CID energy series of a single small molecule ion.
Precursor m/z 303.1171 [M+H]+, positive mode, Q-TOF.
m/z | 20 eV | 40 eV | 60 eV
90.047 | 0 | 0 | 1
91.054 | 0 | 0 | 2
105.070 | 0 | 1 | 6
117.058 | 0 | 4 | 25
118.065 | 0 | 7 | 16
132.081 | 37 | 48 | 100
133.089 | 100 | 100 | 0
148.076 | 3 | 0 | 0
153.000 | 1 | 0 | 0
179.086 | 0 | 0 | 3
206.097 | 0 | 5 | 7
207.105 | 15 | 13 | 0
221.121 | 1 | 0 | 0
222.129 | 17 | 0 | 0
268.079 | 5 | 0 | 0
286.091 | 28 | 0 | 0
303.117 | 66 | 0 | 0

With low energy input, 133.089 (C9H11N+) is the prominent product ion; with high energy input, 132.081 (C9H10N+) is.
Which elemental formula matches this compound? C16H18N2O2S
Give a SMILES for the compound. Cc1cccc2c1N(Cc1ccccc1S(N)(=O)=O)CC2
